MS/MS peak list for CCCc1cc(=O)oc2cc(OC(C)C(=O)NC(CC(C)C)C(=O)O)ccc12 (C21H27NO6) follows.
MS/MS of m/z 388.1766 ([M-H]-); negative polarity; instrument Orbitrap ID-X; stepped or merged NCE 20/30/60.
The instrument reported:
146.0362  0.05; 174.0309  0.15; 175.0387  0.02; 203.0700  1.00; 316.1537  0.02; 388.1743  0.03
